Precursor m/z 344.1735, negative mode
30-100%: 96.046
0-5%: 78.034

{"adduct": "[M-H]-", "formula": "C17H23N5O3", "precursor_ion": "C17H22N5O3-", "smiles": "CCc1oncc1C(=O)NC1CCN(c2cc(C)nc(CO)n2)CC1", "name": "5-ethyl-N-{1-[2-(hydroxymethyl)-6-methylpyrimidin-4-yl]piperidin-4-yl}-1,2-oxazole-4-carboxamide", "instrument": "Bruker timsTOF Pro 2", "collision_energy": "60 eV", "ccs": "196.5"}
